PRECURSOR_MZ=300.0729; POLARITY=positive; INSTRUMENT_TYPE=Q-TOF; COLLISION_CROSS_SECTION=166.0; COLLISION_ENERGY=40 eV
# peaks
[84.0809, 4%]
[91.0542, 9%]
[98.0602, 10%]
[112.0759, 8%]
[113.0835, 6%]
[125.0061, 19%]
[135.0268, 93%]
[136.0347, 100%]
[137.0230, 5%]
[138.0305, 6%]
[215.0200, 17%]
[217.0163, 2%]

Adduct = [M+H]+
Formula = C13H17NO3S2
Rdbe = 6
Smiles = C(=C)CNC(=O)C(C)Sc1ccc(S(C)(=O)=O)cc1
